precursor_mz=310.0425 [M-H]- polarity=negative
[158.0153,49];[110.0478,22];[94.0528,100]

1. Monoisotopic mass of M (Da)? 311.0495
2. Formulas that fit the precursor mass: C13H11ClF5N (-0.8 ppm), C13H14ClN3O2S (+0.8 ppm), C8H9ClF3N7O (-3.7 ppm), C7H14F4N3O2PS (+5.6 ppm); 69 CHNOPSFCl formulas within 10 ppm
3. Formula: C13H14ClN3O2S
4. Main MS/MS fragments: 94.0528 C5H6N2-
5. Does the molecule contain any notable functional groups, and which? aniline nitrogen; sulfonamide; benzene ring; pyrazole; aryl chloride
6. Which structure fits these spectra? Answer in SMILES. Cc1n[nH]c(C)c1S(=O)(=O)N1CCc2cc(Cl)ccc21
7. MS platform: Bruker timsTOF Pro 2
8. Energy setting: 40 eV
9. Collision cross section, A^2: 165.3
